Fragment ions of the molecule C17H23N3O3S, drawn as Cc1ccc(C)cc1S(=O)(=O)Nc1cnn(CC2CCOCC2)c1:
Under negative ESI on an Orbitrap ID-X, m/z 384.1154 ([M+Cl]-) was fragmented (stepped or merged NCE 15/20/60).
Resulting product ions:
(63.962,75),(169.032,701),(249.057,85),(348.138,1000)
